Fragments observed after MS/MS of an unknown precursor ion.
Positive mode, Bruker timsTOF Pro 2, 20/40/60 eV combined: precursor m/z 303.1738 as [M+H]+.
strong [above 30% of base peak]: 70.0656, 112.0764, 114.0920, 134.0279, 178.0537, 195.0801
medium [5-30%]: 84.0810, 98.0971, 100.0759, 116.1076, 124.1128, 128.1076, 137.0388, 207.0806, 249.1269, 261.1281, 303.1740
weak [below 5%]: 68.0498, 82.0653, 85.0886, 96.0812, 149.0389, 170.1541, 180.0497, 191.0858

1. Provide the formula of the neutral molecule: C14H26N2O3S
2. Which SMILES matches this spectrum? CC1CN(S(=O)(=O)N(CC2CC2)CC2CC2)C(C)CO1
